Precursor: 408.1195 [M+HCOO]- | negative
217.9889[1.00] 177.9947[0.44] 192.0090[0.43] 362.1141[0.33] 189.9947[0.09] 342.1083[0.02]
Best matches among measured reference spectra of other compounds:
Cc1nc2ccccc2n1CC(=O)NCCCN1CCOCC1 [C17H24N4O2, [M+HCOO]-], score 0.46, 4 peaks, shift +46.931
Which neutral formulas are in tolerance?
C15H20F3N3O2S (-4.2 ppm), C8H20F3N9S2 (-6.1 ppm), C21H15F2N3O (+8.2 ppm); 99 CHNOPSFCl formulas within 10 ppm
Assigned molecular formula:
C15H20F3N3O2S
Precursor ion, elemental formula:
C16H21F3N3O4S-
What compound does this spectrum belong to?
2-(N-ethyl-2-{[5-(trifluoromethyl)pyridin-2-yl]sulfanyl}acetamido)-N-(propan-2-yl)acetamide
Any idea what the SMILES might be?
C(C)(C)NC(=O)CN(CC)C(=O)CSc1ccc(C(F)(F)F)cn1
Which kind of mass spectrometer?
Bruker timsTOF Pro 2
CE:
20 eV
Collision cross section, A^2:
191.1
